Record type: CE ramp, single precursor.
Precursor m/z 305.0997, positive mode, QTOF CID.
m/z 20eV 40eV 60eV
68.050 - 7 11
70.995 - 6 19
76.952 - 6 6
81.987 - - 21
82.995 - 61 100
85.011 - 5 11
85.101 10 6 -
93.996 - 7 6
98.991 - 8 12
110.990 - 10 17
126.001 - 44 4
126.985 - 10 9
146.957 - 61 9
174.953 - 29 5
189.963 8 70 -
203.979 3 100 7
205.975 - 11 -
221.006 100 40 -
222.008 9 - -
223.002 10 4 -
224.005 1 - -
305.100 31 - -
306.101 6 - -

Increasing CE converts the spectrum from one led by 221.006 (C6H9N2O3S2+) to one led by 82.995 (C4H3S+).
Q: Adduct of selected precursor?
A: [M+H]+
Q: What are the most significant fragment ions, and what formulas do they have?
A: 221.006 C6H9N2O3S2+; 203.979 C6H6NO3S2+; 189.963 C5H4NO3S2+; 174.953 C5H3O3S2+; 146.957 C4H3O2S2+; 126.001 C5H4NOS+; 110.990 C5H3OS+; 85.101 C6H13+
Q: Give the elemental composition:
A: C12H20N2O3S2
Q: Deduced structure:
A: CNS(=O)(=O)c1csc(C(=O)NC(C)C(C)(C)C)c1
